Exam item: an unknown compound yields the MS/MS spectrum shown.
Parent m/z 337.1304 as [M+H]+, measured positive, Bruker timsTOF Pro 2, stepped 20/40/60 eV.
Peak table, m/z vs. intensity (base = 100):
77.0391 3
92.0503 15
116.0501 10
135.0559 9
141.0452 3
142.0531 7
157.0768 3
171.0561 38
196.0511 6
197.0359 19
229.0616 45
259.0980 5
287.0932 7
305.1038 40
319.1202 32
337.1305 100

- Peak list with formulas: 319.1202 C18H15N4O2+, 305.1038 C17H13N4O2+, 229.0616 C12H9N2O3+, 197.0359 C11H5N2O2+, 171.0561 C10H7N2O+
- Mass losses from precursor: H2O (water) to 319.1202; CH4O (methanol) to 305.1038
- What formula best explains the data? C18H16N4O3
- Calc. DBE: 13
- Functional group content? ester; amide; methoxy; benzene ring; pyridine; pyrazole
- Putative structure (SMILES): c1c(C(=O)OC)nn(-c2ccccc2)c1C(=O)Nc1ccc(C)cn1
